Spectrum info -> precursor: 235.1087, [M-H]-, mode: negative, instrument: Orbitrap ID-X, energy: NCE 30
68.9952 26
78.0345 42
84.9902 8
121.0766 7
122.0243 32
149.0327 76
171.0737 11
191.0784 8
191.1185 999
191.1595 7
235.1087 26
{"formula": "C12H16N2O3", "fragments": "191.1185 C11H15N2O-; 122.0243 C6H4NO2-; 78.0345 C5H4N-", "smiles": "CC(C)(C)CNC(=O)c1ccc(C(=O)O)nc1"}
